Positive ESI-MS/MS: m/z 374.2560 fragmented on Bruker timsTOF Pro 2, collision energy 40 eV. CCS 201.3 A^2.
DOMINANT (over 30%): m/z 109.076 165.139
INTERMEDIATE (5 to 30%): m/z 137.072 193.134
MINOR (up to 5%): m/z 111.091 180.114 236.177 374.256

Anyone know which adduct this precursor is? [M+H]+. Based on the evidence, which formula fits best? C20H31N5O2. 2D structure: Cc1nn(CC(C)C)c(C)c1CC(=O)NC(C)c1nc(C2CCCC2)no1.
